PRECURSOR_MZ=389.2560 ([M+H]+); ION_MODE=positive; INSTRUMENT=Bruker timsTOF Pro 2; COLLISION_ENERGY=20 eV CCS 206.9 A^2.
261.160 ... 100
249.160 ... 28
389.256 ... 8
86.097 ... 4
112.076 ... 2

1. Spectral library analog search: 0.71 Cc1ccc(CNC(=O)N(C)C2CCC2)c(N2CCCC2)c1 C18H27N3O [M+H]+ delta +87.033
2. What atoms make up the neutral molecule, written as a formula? C21H32N4O3
3. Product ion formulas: 261.160 C15H21N2O2+; 249.160 C14H21N2O2+; 86.097 C5H12N+
4. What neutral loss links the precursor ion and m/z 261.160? C6H12N2O
5. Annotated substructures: methoxy, urea, benzene ring, pyrrolidine
6. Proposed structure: COc1cc(CNC(=O)N2CCC(C)C2)ccc1CNC(=O)N1CCC(C)C1
